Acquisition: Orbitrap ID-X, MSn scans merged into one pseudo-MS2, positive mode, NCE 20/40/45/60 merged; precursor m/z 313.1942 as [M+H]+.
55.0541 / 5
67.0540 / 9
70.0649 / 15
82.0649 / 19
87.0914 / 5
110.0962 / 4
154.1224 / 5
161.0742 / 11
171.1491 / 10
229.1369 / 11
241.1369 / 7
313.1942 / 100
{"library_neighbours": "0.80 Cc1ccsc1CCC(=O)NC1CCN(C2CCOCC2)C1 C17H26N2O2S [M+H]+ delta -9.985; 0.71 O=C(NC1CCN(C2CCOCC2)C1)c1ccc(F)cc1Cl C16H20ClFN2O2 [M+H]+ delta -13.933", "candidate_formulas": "C16H28N2O2S (-0.7 ppm), C9H28N8S2 (-2.9 ppm), C9H25FN8OS (+4.2 ppm); 13 CHNOPSFCl formulas within 5 ppm", "formula": "C16H28N2O2S", "precursor_ion": "C16H29N2O2S+", "fragments": "161.0742 C6H13N2OS+, 82.0649 C5H8N+, 70.0649 C4H8N+", "smiles": "O=C(CSC1CCCC1)NC1CCN(C2CCOCC2)C1"}
